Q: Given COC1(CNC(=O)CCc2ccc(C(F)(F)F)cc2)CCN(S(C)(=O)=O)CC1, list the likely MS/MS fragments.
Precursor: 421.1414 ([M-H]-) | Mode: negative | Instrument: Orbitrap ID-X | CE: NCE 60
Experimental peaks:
41.9980: 0.108 | 63.9618: 0.418 | 78.9853: 1.000 | 93.9962: 0.915 | 153.0515: 0.051 | 189.0695: 0.061 | 199.0368: 0.042 | 216.0633: 0.059
